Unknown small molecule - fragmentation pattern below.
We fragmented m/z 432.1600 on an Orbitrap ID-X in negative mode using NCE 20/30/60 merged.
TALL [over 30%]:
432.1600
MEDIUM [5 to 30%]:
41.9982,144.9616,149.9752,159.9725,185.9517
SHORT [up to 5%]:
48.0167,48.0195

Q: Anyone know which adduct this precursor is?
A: [M-H]-
Q: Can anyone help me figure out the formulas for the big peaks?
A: 159.9725 C6H4Cl2N-; 144.9616 C6H3Cl2-; 41.9982 CNO-
Q: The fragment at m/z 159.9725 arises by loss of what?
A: C17H24N2O
Q: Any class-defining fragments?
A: 41.9982 = cyanate
Q: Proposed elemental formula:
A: C23H29Cl2N3O
Q: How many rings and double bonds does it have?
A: 10
Q: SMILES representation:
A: CCCCN1CCC(N(Cc2ccccc2)C(=O)Nc2ccc(Cl)c(Cl)c2)CC1
Q: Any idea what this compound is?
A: NAcM-OPT
